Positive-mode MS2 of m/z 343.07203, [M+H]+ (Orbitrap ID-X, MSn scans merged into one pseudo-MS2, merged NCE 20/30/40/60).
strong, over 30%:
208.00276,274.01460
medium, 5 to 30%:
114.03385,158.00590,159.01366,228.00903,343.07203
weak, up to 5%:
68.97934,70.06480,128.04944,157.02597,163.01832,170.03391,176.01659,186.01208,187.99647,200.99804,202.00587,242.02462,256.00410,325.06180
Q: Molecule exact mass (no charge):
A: 342.0650
Q: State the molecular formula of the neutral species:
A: C15H13F3N2O2S
Q: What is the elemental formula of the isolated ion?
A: C15H14F3N2O2S+
Q: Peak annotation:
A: 325.06180 C15H12F3N2OS+; 228.00903 C10H5F3NS+; 208.00276 C10H4F2NS+; 159.01366 C9H5NS+; 158.00590 C9H4NS+
Q: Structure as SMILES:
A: CC1(O)CN(C(=O)c2nc(-c3cccc(C(F)(F)F)c3)cs2)C1
